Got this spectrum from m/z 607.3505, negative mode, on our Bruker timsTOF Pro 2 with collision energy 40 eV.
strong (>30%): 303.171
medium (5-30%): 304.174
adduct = [2M-H]-
formula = C17H24N2O3
fragments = 303.171 C17H23N2O3-
